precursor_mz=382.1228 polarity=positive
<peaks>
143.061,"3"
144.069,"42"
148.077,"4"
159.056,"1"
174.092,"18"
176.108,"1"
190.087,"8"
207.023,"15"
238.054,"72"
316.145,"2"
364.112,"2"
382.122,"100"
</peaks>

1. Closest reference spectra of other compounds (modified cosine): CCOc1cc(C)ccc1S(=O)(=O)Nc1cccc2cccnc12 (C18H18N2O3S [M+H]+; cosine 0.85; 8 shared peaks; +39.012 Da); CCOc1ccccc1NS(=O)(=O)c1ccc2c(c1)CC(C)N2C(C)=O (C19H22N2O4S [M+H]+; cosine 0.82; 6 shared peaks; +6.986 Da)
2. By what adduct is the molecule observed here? [M+H]+
3. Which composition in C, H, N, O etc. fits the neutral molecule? C20H19N3O3S
4. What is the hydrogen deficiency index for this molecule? 13
5. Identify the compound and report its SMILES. c1(NS(=O)(=O)c2ccc3c(c2)CC(C)N3C(C)=O)cccc2cccnc12
6. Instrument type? Bruker timsTOF Pro 2
7. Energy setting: 20 eV
8. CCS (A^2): 190.6
